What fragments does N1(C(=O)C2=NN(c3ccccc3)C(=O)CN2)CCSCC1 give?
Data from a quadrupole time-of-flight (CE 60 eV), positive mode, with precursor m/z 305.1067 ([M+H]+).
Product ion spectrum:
strong (>30%): 70.029 [C3H4NO+] 92.050 [C6H6N+] 77.039 [C6H5+] 118.053 [C7H6N2+] 130.032 [C5H8NOS+] 87.026 [C4H7S+] 104.050 [C7H6N+]
medium (5-30%): 65.039 102.001 [C3H4NOS+] 102.036 [C4H8NS+] 132.046 [C8H6NO+] 88.021 [C3H6NS+]
